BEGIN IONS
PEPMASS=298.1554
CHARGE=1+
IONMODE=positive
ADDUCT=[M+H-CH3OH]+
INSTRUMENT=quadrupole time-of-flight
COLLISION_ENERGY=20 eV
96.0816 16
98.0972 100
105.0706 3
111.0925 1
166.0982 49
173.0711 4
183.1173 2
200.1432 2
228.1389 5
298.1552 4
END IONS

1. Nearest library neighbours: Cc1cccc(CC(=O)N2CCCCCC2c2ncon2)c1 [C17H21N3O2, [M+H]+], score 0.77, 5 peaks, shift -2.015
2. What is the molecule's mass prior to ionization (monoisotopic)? 329.1739
3. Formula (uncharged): C18H23N3O3
4. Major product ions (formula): 228.1389 C15H18NO+, 166.0982 C8H12N3O+, 98.0972 C6H12N+, 96.0816 C6H10N+
5. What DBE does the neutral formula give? 9
6. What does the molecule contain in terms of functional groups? amide, methoxy, benzene ring
7. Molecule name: 2-[3-(methoxymethyl)phenyl]-1-[2-(1,2,4-oxadiazol-3-yl)azepan-1-yl]ethan-1-one
8. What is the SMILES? COCc1cccc(CC(=O)N2CCCCCC2c2ncon2)c1
